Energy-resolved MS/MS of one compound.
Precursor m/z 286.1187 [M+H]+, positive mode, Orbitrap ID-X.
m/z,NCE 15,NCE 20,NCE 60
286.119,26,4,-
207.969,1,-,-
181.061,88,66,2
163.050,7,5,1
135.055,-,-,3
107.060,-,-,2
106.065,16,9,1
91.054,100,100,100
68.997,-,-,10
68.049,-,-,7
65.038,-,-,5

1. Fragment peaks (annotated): 106.065 C7H8N+, 91.054 C7H7+
2. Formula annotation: C15H15N3O3
3. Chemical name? N-(benzyloxy)-2-cyclopropyl-6-oxo-1,6-dihydropyrimidine-5-carboxamide
4. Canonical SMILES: O=C(NOCc1ccccc1)c1cnc(C2CC2)[nH]c1=O
